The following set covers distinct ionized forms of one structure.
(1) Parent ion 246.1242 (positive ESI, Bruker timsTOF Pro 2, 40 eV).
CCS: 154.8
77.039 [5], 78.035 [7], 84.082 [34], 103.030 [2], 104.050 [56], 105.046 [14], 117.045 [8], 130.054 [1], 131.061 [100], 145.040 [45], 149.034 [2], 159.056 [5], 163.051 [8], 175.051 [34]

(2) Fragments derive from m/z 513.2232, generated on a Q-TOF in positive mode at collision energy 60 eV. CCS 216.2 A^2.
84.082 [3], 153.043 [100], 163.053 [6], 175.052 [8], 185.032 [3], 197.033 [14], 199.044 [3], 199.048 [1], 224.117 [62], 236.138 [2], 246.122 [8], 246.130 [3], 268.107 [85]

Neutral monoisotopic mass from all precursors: 245.1169 from 246.1242 as [M+H]+, 245.1170 from 513.2232 as [2M+Na]+.
Formula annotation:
C13H15N3O2
Assign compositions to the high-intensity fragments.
from the [2M+Na]+ precursor, 197.033 C9H6N2NaO2+; 153.043 C8H6N2Na+
What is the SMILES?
n1c(CN2CCCC2)cn2cccc(C(=O)O)c12
Compound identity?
2-(pyrrolidin-1-ylmethyl)imidazo[1,2-a]pyridine-8-carboxylic acid
